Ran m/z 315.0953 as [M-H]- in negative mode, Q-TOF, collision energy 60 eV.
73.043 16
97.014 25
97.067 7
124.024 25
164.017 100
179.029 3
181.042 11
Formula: C14H21ClN2O2S
Smiles: CC(C)(C)CC(=O)NCC(=O)NCCc1ccc(Cl)s1
